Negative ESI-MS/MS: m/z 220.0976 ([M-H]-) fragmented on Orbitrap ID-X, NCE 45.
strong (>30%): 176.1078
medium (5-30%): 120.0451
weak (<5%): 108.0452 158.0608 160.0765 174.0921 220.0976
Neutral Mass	221.1052
Candidate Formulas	C12H15NO3 (-1.4 ppm), C7H16ClN5O (+2.4 ppm), C6H16N5O2P (+3.2 ppm); 4 CHNOPSFCl formulas within 5 ppm
Formula	C12H15NO3
Fragments	176.1078 C11H14NO-; 120.0451 C7H6NO-
Smiles	CC1(C)CCc2[nH]c(=O)c(C(=O)O)cc2C1
Name	6,6-dimethyl-2-oxo-1,2,5,6,7,8-hexahydroquinoline-3-carboxylic acid
